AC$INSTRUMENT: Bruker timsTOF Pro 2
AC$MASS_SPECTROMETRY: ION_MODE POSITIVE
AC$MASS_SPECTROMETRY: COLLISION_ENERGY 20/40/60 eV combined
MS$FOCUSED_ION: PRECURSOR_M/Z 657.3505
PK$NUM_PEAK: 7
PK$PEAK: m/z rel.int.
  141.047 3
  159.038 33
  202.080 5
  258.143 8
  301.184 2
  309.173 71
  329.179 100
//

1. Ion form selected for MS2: [2M+H]+
2. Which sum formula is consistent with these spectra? C15H22F2N4O2
3. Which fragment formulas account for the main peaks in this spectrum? 329.179 C15H23F2N4O2+; 309.173 C15H22FN4O2+
4. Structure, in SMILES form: CC(C)CN1CCN(C(=O)c2cnn(C)c2C(F)F)C(C)C1=O
5. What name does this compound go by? 4-[5-(difluoromethyl)-1-methyl-1H-pyrazole-4-carbonyl]-3-methyl-1-(2-methylpropyl)piperazin-2-one
